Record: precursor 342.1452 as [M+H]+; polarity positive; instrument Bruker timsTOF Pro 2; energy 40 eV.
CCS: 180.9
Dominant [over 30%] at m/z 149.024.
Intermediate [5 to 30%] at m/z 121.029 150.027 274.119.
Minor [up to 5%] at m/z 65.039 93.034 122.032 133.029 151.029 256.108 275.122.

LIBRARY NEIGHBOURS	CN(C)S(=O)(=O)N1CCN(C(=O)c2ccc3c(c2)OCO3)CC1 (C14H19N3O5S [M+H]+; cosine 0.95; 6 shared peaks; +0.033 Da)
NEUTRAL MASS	341.1376
CANDIDATE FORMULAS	C18H19N3O4 (+1.1 ppm), C15H20FN3O5 (-2.3 ppm), C13H17F2N7O2 (-9.5 ppm); 56 CHNOPSFCl formulas within 10 ppm
FORMULA	C18H19N3O4
SMILES	O=C(O)c1cccc(C(=O)N2CCCC(c3noc(C4CC4)n3)C2)c1
